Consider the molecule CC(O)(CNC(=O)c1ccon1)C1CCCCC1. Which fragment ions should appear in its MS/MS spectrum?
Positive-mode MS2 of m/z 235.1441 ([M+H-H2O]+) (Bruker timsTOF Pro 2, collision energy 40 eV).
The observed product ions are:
67.055,5[C5H7+] 77.038,2 79.055,13[C6H7+] 81.070,51[C6H9+] 96.008,100[C4H2NO2+] 113.035,2[C4H5N2O2+] 123.118,4[C9H15+] 125.036,4[C5H5N2O2+]
Ion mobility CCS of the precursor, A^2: 149.7
